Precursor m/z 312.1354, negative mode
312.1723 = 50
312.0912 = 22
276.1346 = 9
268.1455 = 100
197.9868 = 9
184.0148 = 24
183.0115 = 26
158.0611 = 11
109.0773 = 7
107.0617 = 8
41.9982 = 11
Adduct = [M-H]-
Candidate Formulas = C17H19N3O3 (+0.1 ppm), C10H19N9OS (-2.1 ppm), C9H23N5O5S (+2.2 ppm), C12H20ClN7O (+2.8 ppm), C12H28ClN3S2 (+4.3 ppm); 16 CHNOPSFCl formulas within 5 ppm
Formula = C17H19N3O3
Smiles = Cc1n[nH]c(C)c1CC(=O)N1Cc2ccccc2C(C(=O)O)C1
Instrument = Orbitrap ID-X, MSn scans merged into one pseudo-MS2
Collision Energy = NCE 20/30/40/60 merged
